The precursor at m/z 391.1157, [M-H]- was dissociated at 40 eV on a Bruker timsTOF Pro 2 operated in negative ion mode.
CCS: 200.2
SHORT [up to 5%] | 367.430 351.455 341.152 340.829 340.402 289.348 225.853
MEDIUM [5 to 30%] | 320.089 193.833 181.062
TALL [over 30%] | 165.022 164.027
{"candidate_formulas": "C11H20N8O6S (+0.8 ppm), C12H22ClN8O3P (-2.9 ppm), C17H15F3N6O2 (+5.4 ppm), C18H21ClN4O4 (-5.5 ppm), C16H20N6O4S (-9.4 ppm); 160 CHNOPSFCl formulas within 10 ppm", "formula": "C18H21ClN4O4", "name": "3-{1-[1-(2-chlorophenyl)-5-methyl-1H-1,2,3-triazol-4-yl]-N-(oxan-4-yl)formamido}propanoic acid", "smiles": "Cc1c(C(=O)N(CCC(=O)O)C2CCOCC2)nnn1-c1ccccc1Cl"}
